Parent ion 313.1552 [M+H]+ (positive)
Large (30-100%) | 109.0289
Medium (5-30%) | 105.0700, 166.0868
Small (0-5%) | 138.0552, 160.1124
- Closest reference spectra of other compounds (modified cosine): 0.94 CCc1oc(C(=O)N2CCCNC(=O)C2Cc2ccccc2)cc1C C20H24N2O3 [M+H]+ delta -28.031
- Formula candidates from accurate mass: C18H20N2O3 (+1.7 ppm), C12H21N6O2P (+5.0 ppm), C11H17FN8O2 (+6.6 ppm); 37 CHNOPSFCl formulas within 10 ppm
- Write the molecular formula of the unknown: C18H20N2O3
- Which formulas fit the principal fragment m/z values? 166.0868 C9H12NO2+; 138.0552 C7H8NO2+; 109.0289 C6H5O2+; 105.0700 C8H9+
- Structure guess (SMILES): c1c(C(=O)N2CCCNC(=O)C2Cc2ccccc2)coc1C
- Proposed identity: 3-benzyl-4-(5-methylfuran-3-carbonyl)-1,4-diazepan-2-one
- Instrument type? Bruker timsTOF Pro 2
- Collision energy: 40 eV
- Collision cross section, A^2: 170.2
